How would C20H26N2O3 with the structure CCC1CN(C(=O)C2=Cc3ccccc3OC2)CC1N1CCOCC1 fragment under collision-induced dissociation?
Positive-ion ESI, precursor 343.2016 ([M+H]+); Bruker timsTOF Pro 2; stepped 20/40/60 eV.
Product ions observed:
tall (>30%) | 115.055 [C9H7+] 159.045 [C10H7O2+] 343.203 [C20H27N2O3+]
medium (5-30%) | 131.050 [C9H7O+] 256.134 [C16H18NO2+]
short (<5%) | 77.039 [C6H5+] 103.055 [C8H7+] 183.150 [C10H19N2O+]
Ion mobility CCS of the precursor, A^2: 184.4
